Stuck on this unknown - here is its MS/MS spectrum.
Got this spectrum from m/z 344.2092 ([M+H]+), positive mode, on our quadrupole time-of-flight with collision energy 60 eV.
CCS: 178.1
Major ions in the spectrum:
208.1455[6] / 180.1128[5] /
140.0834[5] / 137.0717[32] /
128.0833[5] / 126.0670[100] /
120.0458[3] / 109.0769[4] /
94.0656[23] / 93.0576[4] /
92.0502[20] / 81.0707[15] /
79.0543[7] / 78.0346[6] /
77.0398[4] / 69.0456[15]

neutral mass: 343.2008
precursor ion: C18H26N5O2+
fragments: 137.0717 C7H9N2O+, 126.0670 C5H8N3O+, 94.0656 C6H8N+
formula: C18H25N5O2
rdbe: 9
smiles: N(C(=O)c1ccnc(C)c1)C1CCCCC1Cc1nn(C)c(=O)n1C
